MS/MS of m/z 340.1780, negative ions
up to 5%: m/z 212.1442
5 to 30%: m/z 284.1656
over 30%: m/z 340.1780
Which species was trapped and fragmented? [M-H]-. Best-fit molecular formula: C18H23N5O2. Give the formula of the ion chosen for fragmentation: C18H22N5O2-. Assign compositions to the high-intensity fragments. 212.1442 C15H18N-. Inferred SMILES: CCOC(=O)C1=C(C)Nc2nnnn2C1c1ccc(C(C)(C)C)cc1. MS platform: Orbitrap ID-X. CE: 20% (normalized).
